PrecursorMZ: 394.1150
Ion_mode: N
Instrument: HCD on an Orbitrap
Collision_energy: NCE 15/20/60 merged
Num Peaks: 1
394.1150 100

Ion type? [M+Cl]-. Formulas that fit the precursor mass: C16H20F3N3O3 (-0.2 ppm), C13H21F4N3O4 (-3.4 ppm), C9H26ClN9S2 (+4.1 ppm), C24H22ClN (+4.2 ppm); 38 CHNOPSFCl formulas within 5 ppm. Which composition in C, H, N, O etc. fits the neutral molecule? C16H20F3N3O3. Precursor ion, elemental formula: C16H20ClF3N3O3-.
